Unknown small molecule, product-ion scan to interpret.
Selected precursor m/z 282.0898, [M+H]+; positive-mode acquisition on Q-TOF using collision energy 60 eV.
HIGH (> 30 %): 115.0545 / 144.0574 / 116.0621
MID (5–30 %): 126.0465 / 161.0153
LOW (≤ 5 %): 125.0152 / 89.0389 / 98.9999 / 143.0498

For [M+H]+ the neutral molecule weighs 282.0898 - 1.0073 = 281.0825.
Formula: C14H16ClNO3, +2.3 ppm, RDBE 7 (one of 35 candidates at 10 ppm).
Fragments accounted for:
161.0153 C10H6Cl+, loss of C4H11NO3
126.0465 C10H6+, loss of C4H11ClNO3
125.0152 C7H6Cl+, loss of C7H11NO3; chlorobenzyl
116.0621 C9H8+, loss of C5H9ClNO3
115.0545 C9H7+, loss of C5H10ClNO3
89.0389 C7H5+, loss of C7H12ClNO3
Structure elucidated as O=C(O)CCCNC(=O)C1CC1c1ccccc1Cl; its formula is C14H16ClNO3.
